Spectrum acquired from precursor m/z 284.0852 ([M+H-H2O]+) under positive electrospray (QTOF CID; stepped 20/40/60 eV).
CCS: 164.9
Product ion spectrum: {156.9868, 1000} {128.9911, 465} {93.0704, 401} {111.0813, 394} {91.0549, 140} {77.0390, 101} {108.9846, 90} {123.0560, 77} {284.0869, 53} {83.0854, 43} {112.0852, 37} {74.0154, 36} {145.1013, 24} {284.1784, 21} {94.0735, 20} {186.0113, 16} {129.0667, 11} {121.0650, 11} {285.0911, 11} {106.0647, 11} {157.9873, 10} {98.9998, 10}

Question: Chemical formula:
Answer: C14H17ClFNO3
Question: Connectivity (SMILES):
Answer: CC(C)CC(CNC(=O)c1cccc(F)c1Cl)C(=O)O
Question: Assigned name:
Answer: 2-{[(2-chloro-3-fluorophenyl)formamido]methyl}-4-methylpentanoic acid
